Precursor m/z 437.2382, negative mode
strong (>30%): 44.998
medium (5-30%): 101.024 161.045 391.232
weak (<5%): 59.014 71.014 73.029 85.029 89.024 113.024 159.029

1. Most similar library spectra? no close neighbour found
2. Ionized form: [M+HCOO]-
3. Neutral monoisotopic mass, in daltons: 392.2410
4. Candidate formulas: C13H32ClF3N8 (+2.4 ppm), C19H36O8 (-2.6 ppm), C15H32F4N4O3 (-2.7 ppm), C11H28F4N10O (+4.2 ppm), C20H40O3S2 (-4.8 ppm); 23 CHNOPSFCl formulas within 5 ppm
5. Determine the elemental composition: C19H36O8
6. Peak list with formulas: 391.232 C19H35O8-, 161.045 C6H9O5-, 101.024 C4H5O3-, 71.014 C3H3O2-, 44.998 CHO2-
7. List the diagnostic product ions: 113.024 = hexuronic-acid or hexose ring fragment
8. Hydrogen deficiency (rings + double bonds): 2
9. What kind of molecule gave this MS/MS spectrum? Lipids and lipid-like molecules > Prenol lipids > Terpene glycosides
10. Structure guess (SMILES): CC(O)CCC1C(COC2OC(CO)C(O)C(O)C2O)CC(O)CC1(C)C
11. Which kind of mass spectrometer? Orbitrap ID-X
12. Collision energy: 30% (normalized)
